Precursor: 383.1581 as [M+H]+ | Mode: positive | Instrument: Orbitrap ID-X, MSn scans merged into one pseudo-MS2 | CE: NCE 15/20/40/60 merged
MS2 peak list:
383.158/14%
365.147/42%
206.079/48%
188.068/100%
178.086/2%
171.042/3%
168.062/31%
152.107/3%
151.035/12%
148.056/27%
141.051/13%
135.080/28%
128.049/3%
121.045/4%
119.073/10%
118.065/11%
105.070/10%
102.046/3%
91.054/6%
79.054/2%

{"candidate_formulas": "C15H27ClN2O7 (+0.4 ppm), C19H21F3N2O3 (+1.0 ppm), C14H19FN8O4 (-1.3 ppm), C17H26F3O4P (-3.3 ppm); 52 CHNOPSFCl formulas within 5 ppm", "formula": "C19H21F3N2O3", "fragments": "365.147 C19H20F3N2O2+, 206.079 C9H11F3NO+, 188.068 C9H9F3N+, 168.062 C9H8F2N+, 151.035 C9H5F2+, 141.051 C8H7F2+, 135.080 C9H11O+, 118.065 C8H8N+", "neutral_losses": "H2O (water) to 365.147", "smiles": "N(CCc1ccc(OC)cc1)C(=O)NCC(O)c1ccc(C(F)(F)F)cc1"}
